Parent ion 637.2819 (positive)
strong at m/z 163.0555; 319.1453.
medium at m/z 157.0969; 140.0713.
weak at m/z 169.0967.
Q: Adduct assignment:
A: [2M+H]+
Q: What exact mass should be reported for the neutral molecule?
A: 318.1380
Q: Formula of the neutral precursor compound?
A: C17H19FN2O3
Q: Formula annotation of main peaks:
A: 319.1453 C17H20FN2O3+, 169.0967 C8H13N2O2+, 163.0555 C10H8FO+, 157.0969 C7H13N2O2+
Q: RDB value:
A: 9
Q: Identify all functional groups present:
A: amide, lactam, benzene ring, furan, aryl fluoride
Q: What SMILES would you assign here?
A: Cc1c(CNC(=O)C2CCN(C)C(=O)C2)oc2ccc(F)cc12
Q: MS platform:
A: Bruker timsTOF Pro 2
Q: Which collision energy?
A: stepped 20/40/60 eV
Q: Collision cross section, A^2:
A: 230.9
